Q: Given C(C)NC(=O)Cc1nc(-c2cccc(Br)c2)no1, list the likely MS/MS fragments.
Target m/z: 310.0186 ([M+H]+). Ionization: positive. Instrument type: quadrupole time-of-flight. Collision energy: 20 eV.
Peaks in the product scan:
strong (>30%): 114.0553
medium (5-30%): 310.0169 [C12H13BrN3O2+] 196.9707 [C7H6BrN2+] 72.0444 [C3H6NO+]
weak (<5%): 222.9517 [C8H4BrN2O+]
